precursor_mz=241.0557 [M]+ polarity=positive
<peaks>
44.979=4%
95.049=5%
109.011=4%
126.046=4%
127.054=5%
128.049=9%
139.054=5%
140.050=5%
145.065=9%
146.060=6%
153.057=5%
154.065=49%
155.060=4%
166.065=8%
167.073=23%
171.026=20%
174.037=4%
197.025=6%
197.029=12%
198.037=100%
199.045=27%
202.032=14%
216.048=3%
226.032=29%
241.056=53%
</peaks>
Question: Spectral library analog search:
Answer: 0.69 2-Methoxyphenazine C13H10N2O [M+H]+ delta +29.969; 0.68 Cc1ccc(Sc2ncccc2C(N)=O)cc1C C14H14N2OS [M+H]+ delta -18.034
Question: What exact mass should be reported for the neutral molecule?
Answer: 241.0561
Question: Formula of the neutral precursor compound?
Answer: C14H11NOS
Question: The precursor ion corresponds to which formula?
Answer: C14H11NOS+
Question: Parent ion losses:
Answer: CH3 (a methyl radical) to 226.032
Question: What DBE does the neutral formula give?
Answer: 10
Question: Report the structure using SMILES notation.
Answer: CC(=O)c1ccc2c(c1)Nc1ccccc1S2
Question: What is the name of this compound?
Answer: 2-Acetylphenothiazine
Question: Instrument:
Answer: Orbitrap ID-X, MSn scans merged into one pseudo-MS2
Question: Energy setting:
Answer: stepped or merged NCE 20/40/45/60
